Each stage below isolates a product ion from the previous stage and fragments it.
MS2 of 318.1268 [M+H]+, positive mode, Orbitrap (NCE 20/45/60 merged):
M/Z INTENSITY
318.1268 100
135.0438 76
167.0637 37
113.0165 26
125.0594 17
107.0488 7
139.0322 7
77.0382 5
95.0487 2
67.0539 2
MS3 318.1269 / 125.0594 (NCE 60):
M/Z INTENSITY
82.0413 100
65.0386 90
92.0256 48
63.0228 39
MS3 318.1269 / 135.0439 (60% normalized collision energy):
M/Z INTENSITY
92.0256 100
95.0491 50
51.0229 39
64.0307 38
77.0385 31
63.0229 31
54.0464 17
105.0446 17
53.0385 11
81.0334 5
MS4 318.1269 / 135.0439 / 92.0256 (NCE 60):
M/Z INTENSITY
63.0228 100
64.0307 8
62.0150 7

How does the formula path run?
C16H20N3O2S+, minus C8H13N3S gives C8H7O2+, minus C2H3O gives C6H4O+
formula	C16H19N3O2S
smiles	COc1cccc(C(=O)NCC2CCCN2c2nccs2)c1
